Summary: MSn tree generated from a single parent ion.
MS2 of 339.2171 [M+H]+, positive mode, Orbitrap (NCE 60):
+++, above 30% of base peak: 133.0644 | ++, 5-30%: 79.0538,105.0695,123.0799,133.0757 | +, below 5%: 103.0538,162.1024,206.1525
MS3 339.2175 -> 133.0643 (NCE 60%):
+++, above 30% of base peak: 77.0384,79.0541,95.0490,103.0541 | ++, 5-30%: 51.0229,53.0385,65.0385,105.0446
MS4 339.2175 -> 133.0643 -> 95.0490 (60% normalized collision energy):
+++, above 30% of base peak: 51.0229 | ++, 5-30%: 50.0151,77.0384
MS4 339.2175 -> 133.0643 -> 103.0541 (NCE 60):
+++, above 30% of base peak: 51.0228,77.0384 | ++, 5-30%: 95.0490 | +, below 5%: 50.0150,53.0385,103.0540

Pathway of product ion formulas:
C20H27N4O+ -(C11H18N4)-> C9H9O+ -(C3H2)-> C6H7O+
C20H27N4O+ -(C11H18N4)-> C9H9O+ -(CH2O)-> C8H7+
- What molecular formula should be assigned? C20H26N4O
- SMILES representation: C1CCCCN1c1nc(C)cc(CNC(=O)c2ccc(CC)cc2)n1
